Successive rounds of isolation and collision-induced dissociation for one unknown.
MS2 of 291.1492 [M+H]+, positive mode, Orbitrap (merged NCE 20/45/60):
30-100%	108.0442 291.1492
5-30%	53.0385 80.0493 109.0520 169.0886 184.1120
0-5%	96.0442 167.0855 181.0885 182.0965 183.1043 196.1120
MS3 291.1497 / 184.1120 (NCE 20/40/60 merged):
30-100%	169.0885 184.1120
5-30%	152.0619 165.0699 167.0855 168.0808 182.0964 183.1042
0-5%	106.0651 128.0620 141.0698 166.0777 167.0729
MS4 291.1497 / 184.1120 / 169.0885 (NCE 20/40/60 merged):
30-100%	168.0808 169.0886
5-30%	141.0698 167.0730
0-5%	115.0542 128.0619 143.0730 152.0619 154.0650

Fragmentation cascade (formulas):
C19H19N2O+, minus C6H5NO gives C13H14N+, minus CH3 gives C12H11N+
formula	C19H18N2O
smiles	Cc1ccc(-c2ccccc2)cc1NCc1ccc(=O)[nH]c1
